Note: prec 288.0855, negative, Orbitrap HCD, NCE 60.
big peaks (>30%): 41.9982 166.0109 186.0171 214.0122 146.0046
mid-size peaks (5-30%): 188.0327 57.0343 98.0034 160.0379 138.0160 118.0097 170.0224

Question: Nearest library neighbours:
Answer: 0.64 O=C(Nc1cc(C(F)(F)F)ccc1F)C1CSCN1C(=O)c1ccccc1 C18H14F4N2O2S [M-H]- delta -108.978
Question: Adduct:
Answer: [M-H]-
Question: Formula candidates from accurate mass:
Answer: C9H20ClNO7 (-0.2 ppm), C13H14F3NO3 (+0.7 ppm), C16H13F2NO2 (+4.6 ppm), C10H16ClN5O3 (-4.8 ppm); 21 CHNOPSFCl formulas within 5 ppm
Question: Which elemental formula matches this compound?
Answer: C13H14F3NO3
Question: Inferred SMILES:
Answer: CC(C)(C)OC(=O)Nc1cc(C=O)cc(C(F)(F)F)c1
